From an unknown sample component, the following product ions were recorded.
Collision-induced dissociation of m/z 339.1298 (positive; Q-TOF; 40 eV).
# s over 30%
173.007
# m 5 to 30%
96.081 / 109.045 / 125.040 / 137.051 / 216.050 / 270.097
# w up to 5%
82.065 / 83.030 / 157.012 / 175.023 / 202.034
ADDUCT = [M+H]+
DIAGNOSTIC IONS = 109.045 = fluorobenzyl
FORMULA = C15H19FN4O2S
RDBE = 8
GROUPS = sulfonamide, benzene ring, piperidine, aryl fluoride
SMILES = Cc1ccc(S(=O)(=O)N2CCCC(Cn3cncn3)C2)c(F)c1
NAME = 1-(2-fluoro-4-methylbenzenesulfonyl)-3-[(1H-1,2,4-triazol-1-yl)methyl]piperidine
